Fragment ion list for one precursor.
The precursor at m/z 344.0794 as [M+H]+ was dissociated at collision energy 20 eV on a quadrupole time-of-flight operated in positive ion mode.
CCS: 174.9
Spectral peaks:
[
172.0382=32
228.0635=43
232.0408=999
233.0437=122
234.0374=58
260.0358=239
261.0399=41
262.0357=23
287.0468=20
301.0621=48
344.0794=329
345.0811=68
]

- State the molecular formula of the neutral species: C13H12F3N5OS
- Detected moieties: lactam, thioether, benzene ring, trifluoromethyl
- Inferred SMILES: Cn1nnnc1SC1CCN(c2ccc(C(F)(F)F)cc2)C1=O
